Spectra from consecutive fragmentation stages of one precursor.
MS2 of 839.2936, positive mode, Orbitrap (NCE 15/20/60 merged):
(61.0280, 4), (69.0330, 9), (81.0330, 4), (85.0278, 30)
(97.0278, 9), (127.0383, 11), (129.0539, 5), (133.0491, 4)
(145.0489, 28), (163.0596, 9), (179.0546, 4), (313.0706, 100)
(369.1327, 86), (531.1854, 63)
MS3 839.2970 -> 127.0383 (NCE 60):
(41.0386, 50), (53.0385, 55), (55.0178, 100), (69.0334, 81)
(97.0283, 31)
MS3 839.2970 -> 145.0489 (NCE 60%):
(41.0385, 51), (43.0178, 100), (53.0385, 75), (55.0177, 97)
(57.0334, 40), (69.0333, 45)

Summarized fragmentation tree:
C39H51O20+ -(C33H44O17)-> C6H7O3+
C39H51O20+ -(C33H42O16)-> C6H9O4+
What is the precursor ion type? [M+H]+. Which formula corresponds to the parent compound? C39H50O20. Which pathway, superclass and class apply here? Shikimates and Phenylpropanoids / Flavonoids. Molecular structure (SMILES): c12oc(-c3ccc(OC)cc3)c(OC3OC(C)C(O)C(OC4OC(CO)C(O)C(O)C4O)C3O)c(=O)c1c(O)cc(OC1OC(CO)C(O)C(O)C1O)c2CC=C(C)C. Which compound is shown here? Epimedin A1.
